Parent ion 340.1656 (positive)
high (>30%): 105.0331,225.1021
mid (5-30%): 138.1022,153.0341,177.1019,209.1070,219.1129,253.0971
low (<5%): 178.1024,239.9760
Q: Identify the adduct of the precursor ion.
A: [M+H]+
Q: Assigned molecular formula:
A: C19H21N3O3
Q: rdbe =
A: 11
Q: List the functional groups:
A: amide; benzene ring; pyridine
Q: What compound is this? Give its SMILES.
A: O=C(NC(Cc1cccnc1)C(=O)NC1CCOC1)c1ccccc1
Q: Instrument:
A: Orbitrap ID-X
Q: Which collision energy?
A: NCE 30%
